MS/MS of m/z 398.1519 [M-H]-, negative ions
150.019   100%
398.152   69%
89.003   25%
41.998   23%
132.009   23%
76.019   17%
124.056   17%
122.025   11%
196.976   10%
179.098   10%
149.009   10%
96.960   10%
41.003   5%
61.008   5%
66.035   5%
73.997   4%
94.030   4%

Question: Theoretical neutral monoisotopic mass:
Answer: 399.1594
Question: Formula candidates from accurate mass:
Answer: C21H22FN3O4 (-0.6 ppm), C13H26FN5O6S (+1.0 ppm), C16H23ClFN7O2 (+1.5 ppm); 61 CHNOPSFCl formulas within 5 ppm
Question: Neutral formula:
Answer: C21H22FN3O4
Question: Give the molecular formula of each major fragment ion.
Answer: 150.019 C7H4NO3-, 89.003 C6HO-, 41.998 CNO-
Question: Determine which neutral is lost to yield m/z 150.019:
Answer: C14H17FN2O
Question: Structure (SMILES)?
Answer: CC1(C)Oc2ccc(NC(=O)C(=O)N3CCN(c4ccc(F)cc4)CC3)cc2O1
Question: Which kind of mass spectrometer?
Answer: Orbitrap ID-X, MSn scans merged into one pseudo-MS2
Question: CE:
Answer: NCE 20/40/45/60 merged
